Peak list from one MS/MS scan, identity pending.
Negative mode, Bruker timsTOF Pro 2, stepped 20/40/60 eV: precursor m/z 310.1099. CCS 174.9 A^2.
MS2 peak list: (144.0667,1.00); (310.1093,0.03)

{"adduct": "[M-H]-", "formula": "C15H18FNO5", "smiles": "C1(C)CN(C(=O)Cc2ccc(OC)c(F)c2)CC(C(=O)O)O1"}
